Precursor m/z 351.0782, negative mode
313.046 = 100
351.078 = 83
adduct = [M+Cl]-
candidate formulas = C16H17ClN4O (-0.9 ppm), C11H14F2N6O3 (-2.4 ppm), C14H21FN2OS2 (+2.7 ppm); 30 CHNOPSFCl formulas within 5 ppm
formula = C16H17ClN4O
instrument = Orbitrap ID-X
collision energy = NCE 15/20/60 merged
